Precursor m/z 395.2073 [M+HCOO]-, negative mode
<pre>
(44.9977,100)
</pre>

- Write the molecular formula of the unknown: C20H30O5
- Natural-product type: Terpenoids > Diterpenoids > Labdane diterpenoids
- Can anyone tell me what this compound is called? Andrographolide
- Structure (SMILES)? O=C1OCC(O)C1=CCC1C(=C)CCC2C(C)(CO)C(O)CCC12C
- Which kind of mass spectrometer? Orbitrap ID-X
- Energy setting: 60% (normalized)
